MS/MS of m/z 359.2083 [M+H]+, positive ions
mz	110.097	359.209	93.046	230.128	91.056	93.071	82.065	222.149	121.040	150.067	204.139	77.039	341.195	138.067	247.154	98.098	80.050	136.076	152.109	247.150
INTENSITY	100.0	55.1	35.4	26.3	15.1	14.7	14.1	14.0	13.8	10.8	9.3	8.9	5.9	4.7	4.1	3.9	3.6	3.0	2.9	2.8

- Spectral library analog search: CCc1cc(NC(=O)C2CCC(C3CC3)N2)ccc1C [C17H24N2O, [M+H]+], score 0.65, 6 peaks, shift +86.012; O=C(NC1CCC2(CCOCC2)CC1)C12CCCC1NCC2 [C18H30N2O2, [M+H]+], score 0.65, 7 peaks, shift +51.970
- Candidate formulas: C19H26N4O3 (+1.5 ppm), C12H23FN10O2 (+5.8 ppm), C12H31N4O6P (+8.1 ppm), C19H31FO3S (+9.0 ppm); 45 CHNOPSFCl formulas within 10 ppm
- So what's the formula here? C19H26N4O3
- Enter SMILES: OC1(CC(=O)NC2CCN(C(=O)c3cnc(C)cn3)C23CCC3)CCC1
- Which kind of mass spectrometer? Bruker timsTOF Pro 2
- Which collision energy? 20/40/60 eV combined
- CCS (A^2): 185.6
